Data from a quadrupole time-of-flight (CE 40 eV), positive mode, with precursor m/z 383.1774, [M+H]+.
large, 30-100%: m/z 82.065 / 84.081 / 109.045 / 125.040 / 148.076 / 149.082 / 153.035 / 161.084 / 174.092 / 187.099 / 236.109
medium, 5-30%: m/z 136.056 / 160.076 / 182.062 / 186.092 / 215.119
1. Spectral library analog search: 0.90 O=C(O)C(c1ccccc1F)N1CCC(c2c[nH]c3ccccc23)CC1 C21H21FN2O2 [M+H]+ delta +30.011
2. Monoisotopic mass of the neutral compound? 382.1693
3. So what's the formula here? C22H23FN2O3
4. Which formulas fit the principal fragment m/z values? 187.099 C12H13NO+, 174.092 C11H12NO+, 153.035 C8H6FO2+, 125.040 C7H6FO+, 84.081 C5H10N+
5. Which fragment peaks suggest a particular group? 109.045 = fluorobenzyl; 84.081 = tetrahydropyridinium (piperidine type)
6. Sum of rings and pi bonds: 12
7. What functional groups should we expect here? carboxylic acid, methoxy, tertiary amine, benzene ring, indole, piperidine, aryl fluoride
8. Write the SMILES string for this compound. COc1ccc2[nH]cc(C3CCN(C(C(=O)O)c4ccccc4F)CC3)c2c1
